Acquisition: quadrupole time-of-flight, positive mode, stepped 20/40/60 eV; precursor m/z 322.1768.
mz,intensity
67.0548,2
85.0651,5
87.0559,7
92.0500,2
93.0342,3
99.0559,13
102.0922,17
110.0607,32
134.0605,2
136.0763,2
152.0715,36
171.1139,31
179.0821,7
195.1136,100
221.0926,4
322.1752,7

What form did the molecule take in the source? [M+H]+
What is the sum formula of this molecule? C16H23N3O4
What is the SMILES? CC(=O)Nc1cccc(OCCNC(=O)NC2CCOCC2)c1
